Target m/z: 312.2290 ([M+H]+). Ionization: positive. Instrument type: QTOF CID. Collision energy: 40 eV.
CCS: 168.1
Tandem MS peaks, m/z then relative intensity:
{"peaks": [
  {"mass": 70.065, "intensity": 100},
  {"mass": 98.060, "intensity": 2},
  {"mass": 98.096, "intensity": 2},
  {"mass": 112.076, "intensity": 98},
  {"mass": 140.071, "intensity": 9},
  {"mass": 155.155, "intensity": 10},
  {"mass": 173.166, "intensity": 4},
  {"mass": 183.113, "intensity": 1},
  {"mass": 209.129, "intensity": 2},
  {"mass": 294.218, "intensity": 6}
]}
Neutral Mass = 311.2209
Precursor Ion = C16H30N3O3+
Fragments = 294.218 C16H28N3O2+, 173.166 C9H21N2O+, 155.155 C9H19N2+, 140.071 C7H10NO2+, 112.076 C6H10NO+, 70.065 C4H8N+
Neutral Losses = H2O (water) to 294.218
Diagnostic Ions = 70.065 = pyrrolinium (proline/pyrrolidine immonium)
Formula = C16H29N3O3
Rdbe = 4
Groups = amide; alcohol; tertiary amine; pyrrolidine
Smiles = CC(=O)N1CCCC1C(=O)N1CCCN(CC(C)(C)O)CC1
